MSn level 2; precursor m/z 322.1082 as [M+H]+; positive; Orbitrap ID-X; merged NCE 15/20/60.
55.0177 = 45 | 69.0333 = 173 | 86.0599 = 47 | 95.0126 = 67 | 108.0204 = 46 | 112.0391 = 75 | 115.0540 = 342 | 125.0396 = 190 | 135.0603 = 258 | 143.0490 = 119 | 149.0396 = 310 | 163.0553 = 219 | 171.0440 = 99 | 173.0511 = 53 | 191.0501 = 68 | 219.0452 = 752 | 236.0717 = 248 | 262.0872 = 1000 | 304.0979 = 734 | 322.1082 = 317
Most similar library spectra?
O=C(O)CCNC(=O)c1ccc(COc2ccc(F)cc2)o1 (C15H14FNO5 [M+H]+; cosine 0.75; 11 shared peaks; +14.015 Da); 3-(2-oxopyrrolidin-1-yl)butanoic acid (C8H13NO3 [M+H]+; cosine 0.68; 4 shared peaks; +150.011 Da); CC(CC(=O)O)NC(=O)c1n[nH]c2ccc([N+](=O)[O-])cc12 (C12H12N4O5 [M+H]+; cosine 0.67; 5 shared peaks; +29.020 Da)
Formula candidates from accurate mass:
C16H16FNO5 (-1.0 ppm), C17H20FNS2 (-3.7 ppm), C9H13F2N7O4 (+3.8 ppm), C10H22Cl2FN3O3 (-4.1 ppm), C10H20N5O3PS (-4.7 ppm); 27 CHNOPSFCl formulas within 5 ppm
Which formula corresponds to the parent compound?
C16H16FNO5
Detected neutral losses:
H2O (water) to 304.0979; C2H4O2 (acetic acid) to 262.0872
Structure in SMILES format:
CC(CC(=O)O)NC(=O)c1ccc(COc2ccc(F)cc2)o1
